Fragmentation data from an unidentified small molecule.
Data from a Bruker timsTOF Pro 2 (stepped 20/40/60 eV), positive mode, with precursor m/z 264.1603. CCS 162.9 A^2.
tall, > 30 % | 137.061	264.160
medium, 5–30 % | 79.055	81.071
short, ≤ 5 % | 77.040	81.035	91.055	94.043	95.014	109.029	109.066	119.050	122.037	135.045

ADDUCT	[M+H]+
FORMULA	C15H21NO3
SMILES	CC(C)c1occc1C(=O)N1CC(C2CCOC2)C1
